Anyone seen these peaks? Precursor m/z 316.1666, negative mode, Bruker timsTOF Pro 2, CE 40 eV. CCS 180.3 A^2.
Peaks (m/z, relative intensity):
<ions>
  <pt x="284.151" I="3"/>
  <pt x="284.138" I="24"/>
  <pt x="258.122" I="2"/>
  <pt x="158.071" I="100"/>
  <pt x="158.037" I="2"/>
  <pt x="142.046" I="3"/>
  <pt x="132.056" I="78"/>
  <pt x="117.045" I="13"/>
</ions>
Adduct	[M-H]-
Precursor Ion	C17H22N3O3-
Neutral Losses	CH4O (methanol) to 284.138
Formula	C17H23N3O3
Rdbe	8
Groups	amide; alcohol; methoxy; benzene ring; imidazole
Smiles	COCCn1c(NC(=O)C2CCC(O)CC2)nc2ccccc21
